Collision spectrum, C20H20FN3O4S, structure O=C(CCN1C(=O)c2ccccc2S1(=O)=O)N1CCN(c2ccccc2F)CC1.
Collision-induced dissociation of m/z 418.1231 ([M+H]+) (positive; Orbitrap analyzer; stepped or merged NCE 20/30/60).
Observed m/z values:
strong (>30%): 55.0176 [C3H3O+] 138.0710 [C8H9FN+] 181.1134 [C10H14FN2+] 238.0168 [C10H8NO4S+] 418.1227 [C20H21FN3O4S+]
medium (5-30%): 192.0818 [C11H11FNO+] 196.0060 [C8H6NO3S+] 235.1242 [C13H16FN2O+]
